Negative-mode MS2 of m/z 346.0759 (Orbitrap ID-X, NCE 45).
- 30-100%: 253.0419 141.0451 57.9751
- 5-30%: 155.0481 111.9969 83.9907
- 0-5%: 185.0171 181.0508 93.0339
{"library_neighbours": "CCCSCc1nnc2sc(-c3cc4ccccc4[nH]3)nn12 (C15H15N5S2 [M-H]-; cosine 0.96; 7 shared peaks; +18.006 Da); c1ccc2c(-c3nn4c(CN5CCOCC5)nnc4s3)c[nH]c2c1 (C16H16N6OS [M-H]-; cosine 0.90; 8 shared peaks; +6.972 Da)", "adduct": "[M-H]-", "candidate_formulas": "C18H13N5OS (-2.6 ppm), C18H10FN5O2 (+3.8 ppm), C12H18ClF4N3S (-4.1 ppm), C13H16F2N3O4P (-4.2 ppm), C14H16ClF2N3O3 (-4.8 ppm); 42 CHNOPSFCl formulas within 5 ppm", "formula": "C18H13N5OS", "smiles": "c1ccc(OCc2nnc3sc(-c4cc5ccccc5[nH]4)nn23)cc1"}
